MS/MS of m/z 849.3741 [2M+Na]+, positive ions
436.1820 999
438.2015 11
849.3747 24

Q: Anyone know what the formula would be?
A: C20H26F3N3O3
Q: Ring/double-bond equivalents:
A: 8
Q: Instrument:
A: Bruker timsTOF Pro 2
Q: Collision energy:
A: 20 eV
Q: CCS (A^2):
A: 285.5
